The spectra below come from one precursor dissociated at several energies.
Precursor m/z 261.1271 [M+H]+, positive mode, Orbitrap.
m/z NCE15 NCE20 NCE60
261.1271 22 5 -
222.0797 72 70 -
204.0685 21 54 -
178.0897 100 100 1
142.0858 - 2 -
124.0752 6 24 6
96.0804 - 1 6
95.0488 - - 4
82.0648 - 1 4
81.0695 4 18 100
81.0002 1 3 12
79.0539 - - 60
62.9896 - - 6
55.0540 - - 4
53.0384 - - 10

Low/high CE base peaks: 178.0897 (C7H16NO2S+) / 81.0695 (C6H9+).
fragments: 204.0685 C8H14NO3S+; 178.0897 C7H16NO2S+; 124.0752 C7H10NO+; 81.0695 C6H9+; 81.0002 CH5O2S+; 79.0539 C6H7+
formula: C11H20N2O3S
smiles: CS(=O)(=O)CC1CCCN(C(=O)NC2CC2)C1
